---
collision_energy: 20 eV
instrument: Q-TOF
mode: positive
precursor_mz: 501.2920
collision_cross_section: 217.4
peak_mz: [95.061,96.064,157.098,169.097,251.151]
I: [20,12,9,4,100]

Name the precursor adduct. [2M+H]+
Formula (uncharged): C12H18N4O2
Assign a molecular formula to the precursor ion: C24H37N8O4+
Label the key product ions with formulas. 251.151 C12H19N4O2+, 169.097 C8H13N2O2+, 157.098 C7H13N2O2+, 95.061 C5H7N2+
Write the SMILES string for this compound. Cc1n[nH]cc1CNC(=O)C1(C)CCCNC1=O
Annotated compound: 3-methyl-N-[(3-methyl-1H-pyrazol-4-yl)methyl]-2-oxopiperidine-3-carboxamide
